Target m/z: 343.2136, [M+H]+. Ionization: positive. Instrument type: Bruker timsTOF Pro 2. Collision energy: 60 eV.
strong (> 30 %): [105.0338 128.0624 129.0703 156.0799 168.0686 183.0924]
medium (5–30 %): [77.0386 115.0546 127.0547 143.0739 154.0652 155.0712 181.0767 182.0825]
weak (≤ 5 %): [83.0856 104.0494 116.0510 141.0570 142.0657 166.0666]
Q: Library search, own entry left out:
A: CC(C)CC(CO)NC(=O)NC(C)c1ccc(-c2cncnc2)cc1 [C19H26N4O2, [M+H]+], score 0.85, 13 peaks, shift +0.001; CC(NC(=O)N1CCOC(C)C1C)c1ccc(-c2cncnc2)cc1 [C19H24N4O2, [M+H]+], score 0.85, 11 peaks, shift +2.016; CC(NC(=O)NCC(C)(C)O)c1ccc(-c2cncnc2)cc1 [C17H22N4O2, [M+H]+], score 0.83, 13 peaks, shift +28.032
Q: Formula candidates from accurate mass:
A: C19H26N4O2 (+2.2 ppm), C16H30N4O2S (-7.7 ppm), C14H24F2N8 (-8.4 ppm), C9H30N10S2 (-9.7 ppm); 33 CHNOPSFCl formulas within 10 ppm
Q: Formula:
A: C19H26N4O2
Q: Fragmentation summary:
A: 183.0924 C12H11N2+, 181.0767 C12H9N2+, 168.0686 C11H8N2+, 154.0652 C11H8N+, 116.0510 C8H6N+, 77.0386 C6H5+
Q: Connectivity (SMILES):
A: CCCC(C)(CO)NC(=O)NC(C)c1ccc(-c2cncnc2)cc1
